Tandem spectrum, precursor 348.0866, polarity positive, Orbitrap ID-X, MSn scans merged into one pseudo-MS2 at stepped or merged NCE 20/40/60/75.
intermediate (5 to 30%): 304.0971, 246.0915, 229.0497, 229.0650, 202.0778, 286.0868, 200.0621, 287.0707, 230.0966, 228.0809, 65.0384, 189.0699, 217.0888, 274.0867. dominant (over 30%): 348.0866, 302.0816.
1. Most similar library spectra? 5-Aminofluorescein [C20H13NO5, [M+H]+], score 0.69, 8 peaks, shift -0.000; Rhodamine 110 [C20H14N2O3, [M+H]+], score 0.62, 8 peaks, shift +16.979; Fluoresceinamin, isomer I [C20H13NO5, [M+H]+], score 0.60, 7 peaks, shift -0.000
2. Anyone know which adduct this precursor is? [M+H]+
3. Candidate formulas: C8H20Cl2N7O2P (0.0 ppm), C20H13NO5 (-0.1 ppm), C17H14FNO6 (-3.4 ppm), C11H22ClNO7S (-3.5 ppm), C10H15Cl2N9O (+4.8 ppm); 49 CHNOPSFCl formulas within 5 ppm
4. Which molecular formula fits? C20H13NO5
5. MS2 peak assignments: 304.0971 C19H14NO3+; 302.0816 C19H12NO3+; 229.0497 C13H9O4+
6. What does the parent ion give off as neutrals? CO2 (carbon dioxide) to 304.0971, CH2O2 (formic acid (or H2O + CO)) to 302.0816
7. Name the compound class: Organoheterocyclic compounds > Benzopyrans > 1-benzopyrans
8. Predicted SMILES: Nc1ccc2c(c1)C1(OC2=O)c2ccc(O)cc2Oc2cc(O)ccc21
9. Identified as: 6-Aminofluorescein
